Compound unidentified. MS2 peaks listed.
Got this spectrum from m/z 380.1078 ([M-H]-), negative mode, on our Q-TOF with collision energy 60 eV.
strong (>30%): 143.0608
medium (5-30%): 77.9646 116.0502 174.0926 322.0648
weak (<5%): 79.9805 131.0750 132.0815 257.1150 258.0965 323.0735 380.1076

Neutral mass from [M-H]-: 380.1078 + 1.0073 = 381.1151 Da.
Within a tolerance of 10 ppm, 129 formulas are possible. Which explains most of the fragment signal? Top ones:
C20H19N3O3S +1.0 ppm, 100%
C13H25ClN5O2PS -1.1 ppm, 99%
C12H15N9O6 +1.4 ppm, 90%
C10H17F2N9O3S +2.0 ppm, 100%
C12H23N5O5S2 +2.7 ppm, 100%
Candidates C20H19N3O3S and C12H23N5O5S2 share identical fragment coverage; final call C20H19N3O3S (+1.0 ppm, RDBE 13).
Subformula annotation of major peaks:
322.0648 C17H12N3O2S-, loss of C3H6O
174.0926 C11H12NO-, loss of C9H6N2O2S
143.0608 C9H7N2-, loss of C11H11NO3S
132.0815 C9H10N-, loss of C11H8N2O3S
116.0502 C8H6N-, loss of C12H12N2O3S
79.9805 H2NO2S-, loss of C20H16N2O
77.9646 NO2S-, loss of C20H18N2O
Substructures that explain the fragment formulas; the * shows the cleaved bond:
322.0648 *C1Cc2cc(S(=O)(=O)Nc3cccc4cccnc34)ccc2N1*
174.0926 *c1ccc2c(c1)CC(C)N2C(C)=O
143.0608 *Nc1cccc2cccnc12
132.0815 *c1ccc2c(c1)CC(C)N2*
Best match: C1(C)Cc2cc(S(=O)(=O)Nc3cccc4cccnc34)ccc2N1C(C)=O [C20H19N3O3S]
